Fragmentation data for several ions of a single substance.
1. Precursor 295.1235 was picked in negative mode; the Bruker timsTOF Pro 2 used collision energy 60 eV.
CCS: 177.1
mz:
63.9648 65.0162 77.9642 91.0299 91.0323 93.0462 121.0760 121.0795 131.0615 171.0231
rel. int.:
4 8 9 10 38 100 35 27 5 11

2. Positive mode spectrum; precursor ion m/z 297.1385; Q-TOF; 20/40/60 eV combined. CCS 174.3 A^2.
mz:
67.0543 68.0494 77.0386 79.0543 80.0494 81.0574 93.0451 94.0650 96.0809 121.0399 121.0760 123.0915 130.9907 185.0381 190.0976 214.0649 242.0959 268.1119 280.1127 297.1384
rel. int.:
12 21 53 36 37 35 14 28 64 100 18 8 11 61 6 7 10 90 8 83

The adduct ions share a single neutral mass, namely 296.1308 from 295.1235 as [M-H]-, 296.1312 from 297.1385 as [M+H]+.
Question: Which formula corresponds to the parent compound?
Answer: C13H20N4O2S
Question: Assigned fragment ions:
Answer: from the [M-H]- precursor, 171.0231 C6H7N2O2S-; 121.0760 C7H9N2-; 93.0462 C5H5N2-; 91.0299 C5H3N2-; 77.9642 NO2S-
Question: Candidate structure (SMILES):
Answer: NC1CC12CC(NS(=O)(=O)c1cnn(C3CCC3)c1)C2
